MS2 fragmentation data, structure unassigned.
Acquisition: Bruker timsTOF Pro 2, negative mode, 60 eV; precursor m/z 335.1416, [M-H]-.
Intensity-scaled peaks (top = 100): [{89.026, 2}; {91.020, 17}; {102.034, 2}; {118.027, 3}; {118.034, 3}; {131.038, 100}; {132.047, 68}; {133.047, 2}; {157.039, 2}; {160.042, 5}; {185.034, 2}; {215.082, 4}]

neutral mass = 336.1485
precursor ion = C17H20FN2O4-
fragments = 215.082 C12H11N2O2-; 131.038 C8H5NO-; 91.020 C6H3O-
formula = C17H21FN2O4
rdbe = 8
groups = ester; amide; benzene ring; aryl fluoride
smiles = CCOC(=O)CCN(C(=O)c1ccc(F)c(NC(C)=O)c1)C1CC1
